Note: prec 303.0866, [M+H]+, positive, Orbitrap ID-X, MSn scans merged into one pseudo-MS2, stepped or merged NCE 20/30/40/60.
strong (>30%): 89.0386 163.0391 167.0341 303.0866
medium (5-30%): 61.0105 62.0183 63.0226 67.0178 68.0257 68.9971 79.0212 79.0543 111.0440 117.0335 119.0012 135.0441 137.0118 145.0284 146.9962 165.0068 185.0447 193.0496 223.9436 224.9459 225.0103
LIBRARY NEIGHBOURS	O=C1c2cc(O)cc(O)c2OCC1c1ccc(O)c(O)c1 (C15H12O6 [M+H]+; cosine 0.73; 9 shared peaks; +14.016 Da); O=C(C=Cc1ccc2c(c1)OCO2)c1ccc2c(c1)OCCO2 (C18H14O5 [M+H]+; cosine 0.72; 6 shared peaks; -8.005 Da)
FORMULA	C16H14O6
FRAGMENTS	167.0341 C8H7O4+, 163.0391 C9H7O3+, 145.0284 C9H5O2+, 135.0441 C8H7O2+, 117.0335 C8H5O+, 111.0440 C6H7O2+, 89.0386 C7H5+, 63.0226 C5H3+
CLASS	Flavonoids / O-methylated flavonoids
GROUPS	ketone; phenol; methoxy; benzene ring
SMILES	COc1cc(O)c2c(c1)OC(c1cc(O)cc(O)c1)CC2=O
NAME	Blumeatin
REPORTED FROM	Vitex agnus-castus, Dodonaea viscosa
